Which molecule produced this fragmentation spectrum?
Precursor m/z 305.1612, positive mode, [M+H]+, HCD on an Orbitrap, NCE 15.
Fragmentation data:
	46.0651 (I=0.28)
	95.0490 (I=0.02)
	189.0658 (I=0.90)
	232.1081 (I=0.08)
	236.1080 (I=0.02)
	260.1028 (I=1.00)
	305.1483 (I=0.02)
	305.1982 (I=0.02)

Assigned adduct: [M+H]+. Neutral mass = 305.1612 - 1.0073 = 304.1539 Da.
Accurate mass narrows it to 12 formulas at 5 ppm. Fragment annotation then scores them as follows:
C7H22ClFN8O2 +0.3 ppm, 98%
C15H20N4O3 +1.3 ppm, 99%
C10H21ClN8O +4.1 ppm, 99%
C9H21N8O2P +4.7 ppm, 99%
Equal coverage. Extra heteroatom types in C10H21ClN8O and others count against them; C15H20N4O3 stands (+1.3 ppm, RDBE 8).
Given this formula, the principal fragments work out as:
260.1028 C13H14N3O3+, loss of dimethylamine or ethylamine (C2H7N)
232.1081 C12H14N3O2+, loss of C3H7NO
189.0658 C10H9N2O2+, loss of C5H12N2O
46.0651 C2H8N+, loss of C13H13N3O3
Possible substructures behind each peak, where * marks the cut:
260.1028 *C(=O)C(C)NC(=O)c1ccc(N2CCNC2=O)cc1
232.1081 *C(C)NC(=O)c1ccc(N2CCNC2=O)cc1
189.0658 *C(=O)c1ccc(N2CCNC2=O)cc1
We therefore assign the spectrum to CC(NC(=O)c1ccc(N2CCNC2=O)cc1)C(=O)N(C)C, a compound of formula C15H20N4O3.
